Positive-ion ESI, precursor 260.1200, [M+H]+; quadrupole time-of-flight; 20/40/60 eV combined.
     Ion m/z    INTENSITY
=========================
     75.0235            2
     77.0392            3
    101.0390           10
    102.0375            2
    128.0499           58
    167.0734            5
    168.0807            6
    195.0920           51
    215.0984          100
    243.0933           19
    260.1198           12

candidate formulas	C6H16ClF2N7 (+1.3 ppm), C14H14FN3O (+2.4 ppm), C12H19FNO2P (-3.9 ppm), C6H18FN5O3S (+5.0 ppm); 15 CHNOPSFCl formulas within 10 ppm
formula	C14H14FN3O
precursor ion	C14H15FN3O+
fragments	243.0933 C14H12FN2O+; 215.0984 C13H12FN2+; 195.0920 C13H11N2+; 168.0807 C12H10N+; 128.0499 C9H6N+
rdbe	9
groups	amide, benzene ring, pyridine, pyrrolidine
smiles	NC(=O)C1CC(F)CN1c1ccc2ccccc2n1
